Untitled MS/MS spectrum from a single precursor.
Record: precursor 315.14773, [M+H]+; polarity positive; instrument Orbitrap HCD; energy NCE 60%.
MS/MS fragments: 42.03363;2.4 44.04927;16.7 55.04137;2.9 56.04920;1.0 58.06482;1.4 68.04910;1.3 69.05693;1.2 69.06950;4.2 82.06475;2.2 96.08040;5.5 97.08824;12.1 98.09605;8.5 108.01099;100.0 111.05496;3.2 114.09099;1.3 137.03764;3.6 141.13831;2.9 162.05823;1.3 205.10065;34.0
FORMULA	C13H22N4O3S
SMILES	C1CN(S(=O)(=O)N(C)C)CCC1COc1ccc(C)nn1
